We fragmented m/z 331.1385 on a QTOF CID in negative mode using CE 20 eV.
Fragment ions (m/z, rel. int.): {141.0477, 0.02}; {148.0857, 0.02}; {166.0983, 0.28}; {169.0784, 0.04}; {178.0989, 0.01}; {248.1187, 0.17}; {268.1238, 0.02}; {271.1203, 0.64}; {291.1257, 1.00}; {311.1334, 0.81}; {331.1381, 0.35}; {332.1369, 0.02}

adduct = [M-H]-
formula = C14H19F3N4O2
smiles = CC(C)(C)c1cc(C(=O)N2CC(C(N)=O)C(C(F)(F)F)C2)[nH]n1
